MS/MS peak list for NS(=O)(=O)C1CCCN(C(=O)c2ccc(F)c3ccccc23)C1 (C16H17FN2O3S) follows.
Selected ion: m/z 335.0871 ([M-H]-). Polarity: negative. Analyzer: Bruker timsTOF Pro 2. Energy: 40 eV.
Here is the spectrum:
s (above 30% of base peak): 79.9801 | m (5-30%): 63.9612 | w (below 5%): 78.9719 116.0494 145.0420 133.0484 145.0495 145.0457
